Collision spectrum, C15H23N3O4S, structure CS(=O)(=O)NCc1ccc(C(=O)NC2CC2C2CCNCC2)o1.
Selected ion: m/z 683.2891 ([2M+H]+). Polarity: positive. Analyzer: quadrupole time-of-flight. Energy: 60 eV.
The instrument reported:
strong:
124.1127,124.1266,247.1465,325.1208,342.1479
Ion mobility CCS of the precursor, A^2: 247.3
